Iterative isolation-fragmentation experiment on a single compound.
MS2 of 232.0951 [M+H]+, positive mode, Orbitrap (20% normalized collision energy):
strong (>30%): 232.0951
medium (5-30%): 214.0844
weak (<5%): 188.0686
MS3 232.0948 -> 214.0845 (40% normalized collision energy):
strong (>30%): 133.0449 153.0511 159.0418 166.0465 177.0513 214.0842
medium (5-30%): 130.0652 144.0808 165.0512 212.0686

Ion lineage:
C11H13F3NO+ -(H2O)-> C11H11F3N+
Question: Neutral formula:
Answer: C11H12F3NO
Question: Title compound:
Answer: Flumexadol
Question: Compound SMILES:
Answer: FC(F)(F)c1cccc(C2CNCCO2)c1
